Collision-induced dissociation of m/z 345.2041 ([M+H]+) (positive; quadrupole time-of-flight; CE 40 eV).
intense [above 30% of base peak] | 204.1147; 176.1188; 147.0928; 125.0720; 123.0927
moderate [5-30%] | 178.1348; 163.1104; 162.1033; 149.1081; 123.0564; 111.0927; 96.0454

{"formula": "C17H24N6O2", "smiles": "Cc1nn(C)c(C)c1C1C(NCc2nc(C3CC3)no2)CC(=O)N1C"}
